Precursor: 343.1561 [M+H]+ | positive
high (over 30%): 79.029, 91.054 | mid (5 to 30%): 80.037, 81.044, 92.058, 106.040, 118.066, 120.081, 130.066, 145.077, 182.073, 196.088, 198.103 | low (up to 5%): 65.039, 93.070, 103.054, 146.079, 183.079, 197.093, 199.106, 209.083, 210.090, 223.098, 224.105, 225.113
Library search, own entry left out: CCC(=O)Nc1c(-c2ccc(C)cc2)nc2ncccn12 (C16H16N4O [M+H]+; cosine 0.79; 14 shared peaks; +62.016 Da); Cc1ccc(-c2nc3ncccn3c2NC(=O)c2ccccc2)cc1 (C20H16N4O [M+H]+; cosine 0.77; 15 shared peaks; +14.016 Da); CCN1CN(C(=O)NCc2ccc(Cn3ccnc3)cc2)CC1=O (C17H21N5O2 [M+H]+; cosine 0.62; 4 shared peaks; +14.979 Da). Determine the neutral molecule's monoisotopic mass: 342.1481. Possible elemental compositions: C18H27FOS2 (+0.3 ppm), C21H18N4O (+2.2 ppm), C11H16F2N10O (+3.4 ppm), C12H25Cl2FN6 (-4.0 ppm), C13H25F2N2O4P (-9.3 ppm); 53 CHNOPSFCl formulas within 10 ppm. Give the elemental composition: C21H18N4O. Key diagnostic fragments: 91.054 = benzyl/tropylium. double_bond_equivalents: 15. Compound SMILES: Cc1ccc(-c2nc3ncccn3c2NC(=O)Cc2ccccc2)cc1. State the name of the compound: N-[2-(4-methylphenyl)imidazo[1,2-a]pyrimidin-3-yl]-2-phenylacetamide. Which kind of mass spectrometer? Bruker timsTOF Pro 2. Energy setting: 60 eV. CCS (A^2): 180.0.
